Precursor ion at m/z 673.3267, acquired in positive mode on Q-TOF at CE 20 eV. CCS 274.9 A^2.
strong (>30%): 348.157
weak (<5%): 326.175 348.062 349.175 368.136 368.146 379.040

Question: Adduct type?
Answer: [2M+Na]+
Question: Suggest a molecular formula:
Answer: C20H23NO3
Question: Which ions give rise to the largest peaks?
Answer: 348.157 C20H23NNaO3+
Question: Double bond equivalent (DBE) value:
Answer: 10
